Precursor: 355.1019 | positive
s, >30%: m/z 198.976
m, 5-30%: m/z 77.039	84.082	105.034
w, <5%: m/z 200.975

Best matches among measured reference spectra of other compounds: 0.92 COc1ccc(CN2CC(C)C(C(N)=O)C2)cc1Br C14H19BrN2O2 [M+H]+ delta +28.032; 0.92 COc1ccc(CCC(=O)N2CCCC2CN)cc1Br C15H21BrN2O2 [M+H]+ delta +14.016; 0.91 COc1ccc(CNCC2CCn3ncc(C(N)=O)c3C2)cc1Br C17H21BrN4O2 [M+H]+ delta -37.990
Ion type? [M+H]+
Elemental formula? C16H23BrN2O2
Major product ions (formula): 198.976 C8H8BrO+; 105.034 C7H5O+; 84.082 C5H10N+; 77.039 C6H5+
Inferred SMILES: CNCC1CCCN1C(=O)CCc1ccc(OC)c(Br)c1
Name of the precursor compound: 3-(3-bromo-4-methoxyphenyl)-1-{2-[(methylamino)methyl]pyrrolidin-1-yl}propan-1-one
Instrument: Bruker timsTOF Pro 2
Which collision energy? 60 eV
Collision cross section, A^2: 167.3
